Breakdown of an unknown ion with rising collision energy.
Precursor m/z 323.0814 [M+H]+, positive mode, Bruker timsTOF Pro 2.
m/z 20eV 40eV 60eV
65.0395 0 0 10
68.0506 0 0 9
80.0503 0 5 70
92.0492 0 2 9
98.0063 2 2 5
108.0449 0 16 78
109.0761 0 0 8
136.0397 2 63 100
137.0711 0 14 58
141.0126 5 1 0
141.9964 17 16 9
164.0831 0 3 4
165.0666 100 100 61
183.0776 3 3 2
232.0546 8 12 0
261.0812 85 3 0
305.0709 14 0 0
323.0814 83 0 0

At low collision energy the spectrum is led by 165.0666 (C8H9N2O2+); at high energy, 136.0397 (C7H6NO2+) takes over.
1. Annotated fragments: 305.0709 C13H13N4O3S+; 261.0812 C12H13N4OS+; 165.0666 C8H9N2O2+; 141.9964 C5H4NO2S+; 137.0711 C7H9N2O+; 136.0397 C7H6NO2+; 108.0449 C6H6NO+
2. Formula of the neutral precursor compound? C13H14N4O4S
3. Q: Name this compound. 2-{[(2,5,6-trimethyl-3-oxo-2,3-dihydropyridazin-4-yl)formamido]methyl}-1,3-thiazole-4-carboxylic acid
4. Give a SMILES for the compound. Cc1nn(C)c(=O)c(C(=O)NCc2nc(C(=O)O)cs2)c1C
